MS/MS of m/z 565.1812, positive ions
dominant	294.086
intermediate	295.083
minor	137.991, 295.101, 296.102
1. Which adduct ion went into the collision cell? [2M+Na]+
2. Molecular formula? C14H13N3O3
3. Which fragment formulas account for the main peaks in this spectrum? 294.086 C14H13N3NaO3+
4. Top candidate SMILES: Cn1ccc(NC(=O)CC2OC(=O)c3ccccc32)n1
5. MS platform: Bruker timsTOF Pro 2
6. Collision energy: 20/40/60 eV combined
